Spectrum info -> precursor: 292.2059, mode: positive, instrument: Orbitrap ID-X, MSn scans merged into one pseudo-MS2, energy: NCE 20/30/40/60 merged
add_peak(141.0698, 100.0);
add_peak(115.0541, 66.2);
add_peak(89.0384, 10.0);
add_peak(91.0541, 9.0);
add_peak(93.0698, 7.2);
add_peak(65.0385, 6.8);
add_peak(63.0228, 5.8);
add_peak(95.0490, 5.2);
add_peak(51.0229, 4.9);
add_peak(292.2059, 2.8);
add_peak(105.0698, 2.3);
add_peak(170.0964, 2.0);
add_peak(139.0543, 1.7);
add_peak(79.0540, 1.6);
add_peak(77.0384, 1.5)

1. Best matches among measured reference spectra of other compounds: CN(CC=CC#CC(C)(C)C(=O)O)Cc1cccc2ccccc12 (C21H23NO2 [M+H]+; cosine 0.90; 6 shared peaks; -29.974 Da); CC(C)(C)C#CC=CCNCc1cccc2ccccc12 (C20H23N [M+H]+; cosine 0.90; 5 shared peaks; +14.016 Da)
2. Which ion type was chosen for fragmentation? [M+H]+
3. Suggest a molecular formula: C21H25N
4. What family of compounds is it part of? Naphthalenes
5. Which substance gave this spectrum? terbinafine
6. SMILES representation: CC(C)(C)C#CC=CCN(C)Cc1cccc2ccccc12
